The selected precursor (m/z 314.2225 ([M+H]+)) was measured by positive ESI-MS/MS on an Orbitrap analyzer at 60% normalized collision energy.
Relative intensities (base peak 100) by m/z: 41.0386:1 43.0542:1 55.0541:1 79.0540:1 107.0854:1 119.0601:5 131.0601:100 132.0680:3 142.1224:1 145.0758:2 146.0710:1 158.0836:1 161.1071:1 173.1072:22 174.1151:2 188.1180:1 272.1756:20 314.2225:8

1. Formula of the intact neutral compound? C19H27N3O
2. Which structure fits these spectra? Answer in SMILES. CCCn1cnc2cc(CNC(=O)CCC3CCCC3)ccc21
3. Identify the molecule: 3-CYCLOPENTYL-N-[(1-PROPYL-1H-1,3-BENZODIAZOL-5-YL)METHYL]PROPANAMIDE
